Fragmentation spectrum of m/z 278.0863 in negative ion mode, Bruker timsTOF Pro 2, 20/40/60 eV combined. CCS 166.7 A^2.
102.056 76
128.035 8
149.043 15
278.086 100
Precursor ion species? [M-H]-. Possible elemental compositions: C14H17NO3S (+2.4 ppm), C12H19F2NS2 (+3.1 ppm), C10H17NO8 (-6.6 ppm), C6H13F4N5O3 (-6.7 ppm); 24 CHNOPSFCl formulas within 10 ppm. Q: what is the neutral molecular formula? C14H17NO3S. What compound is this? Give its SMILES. CC(CNC(=O)C1SCCc2ccccc21)C(=O)O. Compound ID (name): 3-[(3,4-dihydro-1H-2-benzothiopyran-1-yl)formamido]-2-methylpropanoic acid.
